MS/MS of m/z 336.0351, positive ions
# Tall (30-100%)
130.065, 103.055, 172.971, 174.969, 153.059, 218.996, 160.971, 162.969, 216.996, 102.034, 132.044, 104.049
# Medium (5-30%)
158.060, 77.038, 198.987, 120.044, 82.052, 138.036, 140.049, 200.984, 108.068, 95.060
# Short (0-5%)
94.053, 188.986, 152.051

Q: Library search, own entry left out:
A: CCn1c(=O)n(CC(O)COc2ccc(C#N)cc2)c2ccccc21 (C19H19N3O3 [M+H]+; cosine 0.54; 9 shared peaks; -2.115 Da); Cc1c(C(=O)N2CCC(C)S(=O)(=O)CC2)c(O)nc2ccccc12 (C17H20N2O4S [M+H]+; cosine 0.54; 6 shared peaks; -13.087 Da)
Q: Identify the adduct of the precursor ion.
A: [M+H]+
Q: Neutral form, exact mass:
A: 335.0269
Q: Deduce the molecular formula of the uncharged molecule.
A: C14H14BrN3O2
Q: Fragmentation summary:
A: 216.996 C7H10BrN2O+, 172.971 C5H6BrN2+, 160.971 C4H6BrN2+, 130.065 C9H8N+, 103.055 C8H7+
Q: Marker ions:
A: 77.038 = phenyl
Q: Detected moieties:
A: alcohol; nitrile; benzene ring; pyrazole; aryl bromide
Q: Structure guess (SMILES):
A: Cc1nn(CC(O)COc2ccc(C#N)cc2)cc1Br
Q: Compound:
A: 4-[3-(4-bromo-3-methyl-1H-pyrazol-1-yl)-2-hydroxypropoxy]benzonitrile
Q: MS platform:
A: Bruker timsTOF Pro 2
Q: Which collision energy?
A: 40 eV
Q: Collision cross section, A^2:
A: 175.1
